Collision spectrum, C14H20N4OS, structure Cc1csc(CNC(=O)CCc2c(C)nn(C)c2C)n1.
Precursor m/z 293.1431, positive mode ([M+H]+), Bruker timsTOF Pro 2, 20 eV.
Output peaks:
LARGE (> 30 %): 123.0923	293.1440
MEDIUM (5–30 %): 112.0223	129.0491	165.1031
SMALL (≤ 5 %): 275.1340
